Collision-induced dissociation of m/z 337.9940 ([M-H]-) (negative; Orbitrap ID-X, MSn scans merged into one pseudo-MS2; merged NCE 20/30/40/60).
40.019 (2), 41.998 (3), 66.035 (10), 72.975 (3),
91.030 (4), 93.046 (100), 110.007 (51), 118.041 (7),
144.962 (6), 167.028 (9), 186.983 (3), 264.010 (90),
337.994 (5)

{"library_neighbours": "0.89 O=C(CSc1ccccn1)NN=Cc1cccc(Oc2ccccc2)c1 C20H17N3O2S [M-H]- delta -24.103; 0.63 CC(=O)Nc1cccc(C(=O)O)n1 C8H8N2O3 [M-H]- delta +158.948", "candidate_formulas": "C11H8F3NO6S (-3.4 ppm), C9H7F6NO4S (+3.8 ppm), C14H11Cl2N3OS (+3.8 ppm), C16H9Cl2F2NO (-4.9 ppm); 54 CHNOPSFCl formulas within 5 ppm", "formula": "C14H11Cl2N3OS", "fragments": "186.983 C7H5Cl2N2-, 167.028 C7H7N2OS-, 144.962 C6H3Cl2-, 110.007 C5H4NS-, 72.975 C2HOS-", "diagnostic_ions": "41.998 = cyanate", "smiles": "O=C(CSc1ccccn1)NN=Cc1ccc(Cl)c(Cl)c1", "name": "N'-(3,4-dichlorobenzylidene)-2-(2-pyridinylsulfanyl)acetohydrazide"}
